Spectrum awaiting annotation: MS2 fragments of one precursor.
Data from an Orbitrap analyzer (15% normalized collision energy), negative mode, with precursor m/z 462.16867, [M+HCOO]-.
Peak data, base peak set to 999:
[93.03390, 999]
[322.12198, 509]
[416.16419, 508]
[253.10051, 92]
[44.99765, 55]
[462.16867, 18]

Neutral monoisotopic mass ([M+HCOO]-): 462.16867 - 44.9982 = 417.1705 Da
64 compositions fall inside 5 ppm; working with C21H27N3O4S (-4.2 ppm; RDBE 10).
Given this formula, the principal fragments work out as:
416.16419 C21H26N3O4S-, loss of formic acid from the adduct (CH2O2)
322.12198 C15H20N3O3S-, loss of C7H8O3
253.10051 C12H17N2O2S-, loss of C10H11NO4
93.03390 C6H5O-, loss of C16H23N3O5S
Identified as CCCS(=O)(=O)N1CCc2ccc(NC(=O)NCCOc3ccccc3)cc2C1 (molecular formula C21H27N3O4S).
